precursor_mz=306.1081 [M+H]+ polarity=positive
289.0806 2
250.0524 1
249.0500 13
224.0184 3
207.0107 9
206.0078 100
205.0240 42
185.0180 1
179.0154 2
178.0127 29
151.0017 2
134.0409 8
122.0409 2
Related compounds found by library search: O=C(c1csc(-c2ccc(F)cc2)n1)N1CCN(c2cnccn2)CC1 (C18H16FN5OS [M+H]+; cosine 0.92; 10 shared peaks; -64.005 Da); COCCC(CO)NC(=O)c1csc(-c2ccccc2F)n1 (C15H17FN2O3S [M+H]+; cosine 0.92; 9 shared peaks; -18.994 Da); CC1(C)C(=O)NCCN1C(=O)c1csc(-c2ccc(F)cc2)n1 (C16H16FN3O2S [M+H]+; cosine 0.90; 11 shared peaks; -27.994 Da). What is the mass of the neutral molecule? 305.0998. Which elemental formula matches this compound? C15H16FN3OS. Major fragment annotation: 249.0500 C12H10FN2OS+, 224.0184 C13H6NOS+, 206.0078 C10H5FNOS+, 205.0240 C10H6FN2S+, 178.0127 C9H5FNS+. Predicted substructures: amide, secondary amine, benzene ring, piperazine, thiazole, aryl fluoride. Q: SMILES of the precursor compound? CC1CN(C(=O)c2csc(-c3ccccc3F)n2)CCN1. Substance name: 1-[2-(2-fluorophenyl)-1,3-thiazole-4-carbonyl]-3-methylpiperazine. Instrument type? Bruker timsTOF Pro 2. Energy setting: 40 eV. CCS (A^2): 167.1.
